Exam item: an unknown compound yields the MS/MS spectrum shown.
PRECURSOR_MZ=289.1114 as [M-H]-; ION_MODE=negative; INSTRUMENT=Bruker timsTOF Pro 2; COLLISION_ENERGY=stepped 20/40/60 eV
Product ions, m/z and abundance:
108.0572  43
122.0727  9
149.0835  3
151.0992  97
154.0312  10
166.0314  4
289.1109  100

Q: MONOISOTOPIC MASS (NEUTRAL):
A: 290.1179
Q: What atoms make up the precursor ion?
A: C14H14FN4O2-
Q: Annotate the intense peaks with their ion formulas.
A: 166.0314 C8H5FNO2-; 154.0312 C7H5FNO2-; 151.0992 C7H11N4-; 149.0835 C7H9N4-; 122.0727 C6H8N3-; 108.0572 C5H6N3-
Q: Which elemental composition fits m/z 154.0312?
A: C7H5FNO2-
Q: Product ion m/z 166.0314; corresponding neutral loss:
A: C6H9N3
Q: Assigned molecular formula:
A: C14H15FN4O2
Q: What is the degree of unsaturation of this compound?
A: 9
Q: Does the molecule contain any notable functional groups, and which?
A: amide; phenol; benzene ring; pyrrolidine; aryl fluoride
Q: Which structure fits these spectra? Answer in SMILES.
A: Cc1nc(C2CCN(C(=O)c3ccc(F)cc3O)C2)n[nH]1
